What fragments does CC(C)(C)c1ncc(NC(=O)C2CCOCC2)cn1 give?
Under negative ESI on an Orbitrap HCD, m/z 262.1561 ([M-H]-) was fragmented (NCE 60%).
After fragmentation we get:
mz,intensity
109.0276,10
111.0445,3
134.0718,7
135.0797,8
137.0150,4
150.1030,100
246.1240,14
262.1557,2
